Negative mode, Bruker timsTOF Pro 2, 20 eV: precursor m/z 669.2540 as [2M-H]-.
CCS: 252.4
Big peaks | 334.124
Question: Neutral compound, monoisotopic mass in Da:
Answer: 335.1304
Question: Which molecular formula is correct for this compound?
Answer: C16H21N3O3S
